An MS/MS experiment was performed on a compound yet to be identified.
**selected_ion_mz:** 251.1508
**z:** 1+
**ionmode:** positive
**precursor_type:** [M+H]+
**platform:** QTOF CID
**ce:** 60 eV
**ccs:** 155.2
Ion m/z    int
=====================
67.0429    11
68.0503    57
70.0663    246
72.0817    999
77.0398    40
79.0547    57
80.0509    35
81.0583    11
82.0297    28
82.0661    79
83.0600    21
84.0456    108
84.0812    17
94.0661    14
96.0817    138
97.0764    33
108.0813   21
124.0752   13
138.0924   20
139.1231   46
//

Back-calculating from [M+H]+, 251.1508 - 1.0073 yields a neutral mass of 250.1435 Da.
The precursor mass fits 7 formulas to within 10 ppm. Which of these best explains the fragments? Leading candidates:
C12H18N4O2 +2.2 ppm, 100%
C9H19FN4O3 -2.4 ppm, 95%
C10H23N2O3P -4.4 ppm, 89%
C11H23ClN2O2 -5.1 ppm, 63%
C7H19ClN8 +5.6 ppm, 81%
Going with C12H18N4O2 here - most fragments fit it, +2.2 ppm off, RDBE 6.
Diagnostic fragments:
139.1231 C8H15N2+, loss of C4H4N2O2
96.0817 C6H10N+, loss of C6H9N3O2
84.0456 C4H6NO+, loss of C8H13N3O
82.0661 C5H8N+, loss of C7H11N3O2
79.0547 C6H7+, loss of C6H12N4O2
77.0398 C6H5+, loss of C6H14N4O2
72.0817 C4H10N+, loss of C8H9N3O2
70.0663 C4H8N+, loss of C8H11N3O2; pyrrolinium (proline/pyrrolidine immonium)
68.0503 C4H6N+, loss of C8H13N3O2
We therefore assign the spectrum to C=CCN1CCC(N(C)Cc2nnc(C)o2)C1=O, a compound of formula C12H18N4O2.
